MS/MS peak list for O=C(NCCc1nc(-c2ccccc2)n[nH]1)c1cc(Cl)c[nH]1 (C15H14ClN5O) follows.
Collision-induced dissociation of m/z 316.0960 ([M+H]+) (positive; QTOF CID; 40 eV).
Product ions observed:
104.049 3
119.061 3 C7H7N2+
127.990 9 C5H3ClNO+
160.088 21 C9H10N3+
172.087 100 C10H10N3+
189.114 36 C10H13N4+
215.093 3 C11H11N4O+
